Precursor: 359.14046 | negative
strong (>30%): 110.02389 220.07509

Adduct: [M-H]-
Formula: C22H20N2O3
Smiles: COc1ccc(C(CNC(=O)c2ccco2)c2c[nH]c3ccccc23)cc1
Instrument: Orbitrap ID-X
Collision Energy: 30% (normalized)
